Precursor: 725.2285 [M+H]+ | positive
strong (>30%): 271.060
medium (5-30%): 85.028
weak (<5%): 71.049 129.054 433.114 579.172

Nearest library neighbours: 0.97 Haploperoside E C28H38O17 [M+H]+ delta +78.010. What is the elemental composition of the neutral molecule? C33H40O18. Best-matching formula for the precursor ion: C33H41O18+. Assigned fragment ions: 271.060 C15H11O5+; 129.054 C6H9O3+; 85.028 C4H5O2+. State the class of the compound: Phenylpropanoids and polyketides > Flavonoids > Flavonoid glycosides. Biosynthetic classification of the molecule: Shikimates and Phenylpropanoids; Flavonoids. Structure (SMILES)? CC1OC(OCC2OC(Oc3cc(O)c4c(=O)cc(-c5ccc(O)cc5)oc4c3)C(OC3OC(C)C(O)C(O)C3O)C(O)C2O)C(O)C(O)C1O. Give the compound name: Ligustroflavone. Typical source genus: Ligustrum. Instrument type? Orbitrap ID-X. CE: NCE 20%.
